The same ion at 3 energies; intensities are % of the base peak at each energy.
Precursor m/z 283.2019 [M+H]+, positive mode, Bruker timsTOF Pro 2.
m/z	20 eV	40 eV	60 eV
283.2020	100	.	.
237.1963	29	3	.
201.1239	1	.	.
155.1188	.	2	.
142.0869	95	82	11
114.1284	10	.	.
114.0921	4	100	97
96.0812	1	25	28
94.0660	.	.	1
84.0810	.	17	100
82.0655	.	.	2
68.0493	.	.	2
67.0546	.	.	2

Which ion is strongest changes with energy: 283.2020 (C15H27N2O3+) at the low end, 84.0810 (C5H10N+) at the high end.
FORMULA	C15H26N2O3
SMILES	CN(C(=O)CN1CCCCC1C(=O)O)C1CCCCC1
NAME	1-{[cyclohexyl(methyl)carbamoyl]methyl}piperidine-2-carboxylic acid
